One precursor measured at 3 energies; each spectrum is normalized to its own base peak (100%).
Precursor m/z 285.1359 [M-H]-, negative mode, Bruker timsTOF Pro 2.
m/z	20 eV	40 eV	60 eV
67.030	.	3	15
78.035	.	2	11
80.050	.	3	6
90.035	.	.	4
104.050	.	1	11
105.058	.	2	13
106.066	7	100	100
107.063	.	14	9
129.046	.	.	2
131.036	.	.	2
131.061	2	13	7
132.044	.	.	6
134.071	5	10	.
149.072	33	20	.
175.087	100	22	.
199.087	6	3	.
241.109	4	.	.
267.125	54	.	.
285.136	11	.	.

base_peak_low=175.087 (C10H11N2O-); base_peak_high=106.066 (C7H8N-)
Give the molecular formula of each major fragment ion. 267.125 C15H15N4O-, 175.087 C10H11N2O-, 149.072 C8H9N2O-, 134.071 C7H8N3-, 131.061 C8H7N2-, 107.063 C6H7N2-, 106.066 C7H8N-, 105.058 C7H7N-
Proposed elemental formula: C15H18N4O2
Top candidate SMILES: O=C(NC1CC(O)C1n1cccn1)c1[nH]ccc1C1CC1
